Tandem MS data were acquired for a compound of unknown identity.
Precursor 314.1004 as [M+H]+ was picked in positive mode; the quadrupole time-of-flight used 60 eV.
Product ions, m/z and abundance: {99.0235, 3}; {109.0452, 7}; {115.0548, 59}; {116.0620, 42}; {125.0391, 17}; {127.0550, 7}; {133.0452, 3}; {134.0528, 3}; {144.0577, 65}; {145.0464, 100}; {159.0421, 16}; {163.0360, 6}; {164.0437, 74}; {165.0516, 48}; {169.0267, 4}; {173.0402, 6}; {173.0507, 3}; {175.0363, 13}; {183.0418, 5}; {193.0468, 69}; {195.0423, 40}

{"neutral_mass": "313.0926", "formula": "C15H14F3NO3", "smiles": "O=C(NC1(C(=O)O)CC1)C1CC1c1ccccc1C(F)(F)F"}
